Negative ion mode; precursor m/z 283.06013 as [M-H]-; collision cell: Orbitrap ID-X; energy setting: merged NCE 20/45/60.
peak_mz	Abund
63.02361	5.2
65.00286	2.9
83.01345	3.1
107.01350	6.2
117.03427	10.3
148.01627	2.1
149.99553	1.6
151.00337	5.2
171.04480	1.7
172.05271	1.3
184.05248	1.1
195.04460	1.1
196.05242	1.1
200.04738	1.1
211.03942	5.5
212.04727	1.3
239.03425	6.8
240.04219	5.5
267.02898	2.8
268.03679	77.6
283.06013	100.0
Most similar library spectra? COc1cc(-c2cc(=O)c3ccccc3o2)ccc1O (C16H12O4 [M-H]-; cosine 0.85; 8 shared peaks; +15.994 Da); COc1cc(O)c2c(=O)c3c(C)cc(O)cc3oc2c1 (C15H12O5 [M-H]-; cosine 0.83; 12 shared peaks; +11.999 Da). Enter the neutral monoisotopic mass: 284.0685. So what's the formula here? C16H12O5. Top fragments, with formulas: 268.03679 C15H8O5-, 240.04219 C14H8O4-, 239.03425 C14H7O4-, 151.00337 C7H3O4-, 117.03427 C8H5O-, 63.02361 C5H3-. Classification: Flavonoids / O-methylated flavonoids. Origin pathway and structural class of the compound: Shikimates and Phenylpropanoids / Flavonoids. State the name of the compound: Genkwanin. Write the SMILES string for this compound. COc1cc(O)c2c(=O)cc(-c3ccc(O)cc3)oc2c1. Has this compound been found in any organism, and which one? Salvia rosmarinus, Daphne genkwa, Salvia yosgadensis, Salvia stenophylla and 88 more.
